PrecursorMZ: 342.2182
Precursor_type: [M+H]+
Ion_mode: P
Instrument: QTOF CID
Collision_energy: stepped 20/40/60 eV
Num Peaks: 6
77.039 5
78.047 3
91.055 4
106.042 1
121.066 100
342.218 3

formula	C20H27N3O2
smiles	COc1ccc(CN2CCCN(C(=O)C3(C#N)CCCC3)CC2)cc1
name	1-{4-[(4-methoxyphenyl)methyl]-1,4-diazepane-1-carbonyl}cyclopentane-1-carbonitrile
